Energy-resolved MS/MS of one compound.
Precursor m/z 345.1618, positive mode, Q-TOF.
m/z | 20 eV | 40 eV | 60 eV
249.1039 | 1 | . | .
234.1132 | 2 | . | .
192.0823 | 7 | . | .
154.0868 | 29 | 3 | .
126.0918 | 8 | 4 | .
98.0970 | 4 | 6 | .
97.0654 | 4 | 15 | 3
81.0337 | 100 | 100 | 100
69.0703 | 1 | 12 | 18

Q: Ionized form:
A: [M+H]+
Q: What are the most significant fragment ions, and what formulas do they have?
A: 154.0868 C8H12NO2+; 97.0654 C6H9O+; 81.0337 C5H5O+; 69.0703 C5H9+
Q: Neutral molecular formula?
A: C19H21FN2O3
Q: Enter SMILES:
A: c1cc(F)ccc1N(Cc1ccco1)C(=O)CNC(=O)C1CCCC1
